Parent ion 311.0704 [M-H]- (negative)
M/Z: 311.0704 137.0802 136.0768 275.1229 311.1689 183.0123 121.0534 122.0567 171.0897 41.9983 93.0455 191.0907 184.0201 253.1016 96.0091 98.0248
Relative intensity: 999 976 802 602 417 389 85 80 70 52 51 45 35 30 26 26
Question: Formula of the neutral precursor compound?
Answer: C16H13ClN4O
Question: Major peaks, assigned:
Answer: 93.0455 C5H5N2-; 41.9983 CNO-
Question: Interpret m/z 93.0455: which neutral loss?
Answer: C11H7ClN2O
Question: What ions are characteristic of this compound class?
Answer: 41.9983 = cyanate
Question: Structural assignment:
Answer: Cn1cc(C(=O)Nc2ccncc2)c(-c2ccccc2Cl)n1
Question: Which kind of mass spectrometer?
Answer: Orbitrap ID-X, MSn scans merged into one pseudo-MS2
Question: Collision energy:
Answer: stepped or merged NCE 15/20/40/60
